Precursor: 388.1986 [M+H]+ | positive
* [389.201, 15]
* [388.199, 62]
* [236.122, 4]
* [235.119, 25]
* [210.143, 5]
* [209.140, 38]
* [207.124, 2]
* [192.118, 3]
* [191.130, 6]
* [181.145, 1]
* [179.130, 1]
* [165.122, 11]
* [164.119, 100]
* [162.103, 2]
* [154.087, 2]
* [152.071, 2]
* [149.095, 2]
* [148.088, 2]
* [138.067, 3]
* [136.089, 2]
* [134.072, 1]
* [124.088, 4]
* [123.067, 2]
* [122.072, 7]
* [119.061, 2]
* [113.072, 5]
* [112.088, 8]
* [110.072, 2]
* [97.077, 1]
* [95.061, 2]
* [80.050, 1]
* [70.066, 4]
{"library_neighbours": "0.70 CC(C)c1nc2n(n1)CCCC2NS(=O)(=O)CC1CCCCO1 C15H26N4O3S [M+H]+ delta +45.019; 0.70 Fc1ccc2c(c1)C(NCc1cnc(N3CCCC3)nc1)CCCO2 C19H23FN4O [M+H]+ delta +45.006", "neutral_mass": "387.1907", "formula": "C19H25N5O4", "fragments": "235.119 C11H15N4O2+; 209.140 C10H17N4O+; 191.130 C10H15N4+; 164.119 C9H14N3+; 122.072 C6H8N3+; 113.072 C5H9N2O+; 112.088 C5H10N3+; 70.066 C4H8N+", "groups": "lactam; methoxy; urea; benzene ring; pyrazole", "smiles": "COc1ccc(NC(=O)NC2CCCN(c3cc(C)nn3C)C2=O)cc1OC", "instrument": "Bruker timsTOF Pro 2", "collision_energy": "20/40/60 eV combined", "ccs": "201.6"}
